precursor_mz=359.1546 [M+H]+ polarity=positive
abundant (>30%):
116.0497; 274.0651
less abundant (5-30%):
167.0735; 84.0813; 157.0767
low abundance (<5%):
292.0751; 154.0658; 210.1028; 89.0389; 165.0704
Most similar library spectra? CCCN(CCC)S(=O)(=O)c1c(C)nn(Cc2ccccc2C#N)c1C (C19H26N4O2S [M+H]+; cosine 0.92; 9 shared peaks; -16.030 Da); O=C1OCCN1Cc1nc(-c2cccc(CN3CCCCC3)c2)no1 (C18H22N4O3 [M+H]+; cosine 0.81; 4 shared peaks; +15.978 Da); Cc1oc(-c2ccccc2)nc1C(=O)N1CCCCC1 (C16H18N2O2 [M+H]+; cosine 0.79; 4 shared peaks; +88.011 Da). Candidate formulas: C19H28Cl2O2 (+1.9 ppm), C18H22N4O2S (+2.7 ppm), C19H23N2O3P (+7.5 ppm), C10H21ClF2N8O2 (+8.1 ppm), C11H27N4O5PS (+9.3 ppm); 76 CHNOPSFCl formulas within 10 ppm. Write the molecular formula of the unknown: C18H22N4O2S. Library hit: 2-{[3,5-dimethyl-4-(piperidine-1-sulfonyl)-1H-pyrazol-1-yl]methyl}benzonitrile. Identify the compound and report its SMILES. Cc1nn(Cc2ccccc2C#N)c(C)c1S(=O)(=O)N1CCCCC1. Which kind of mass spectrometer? Bruker timsTOF Pro 2. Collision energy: 40 eV.
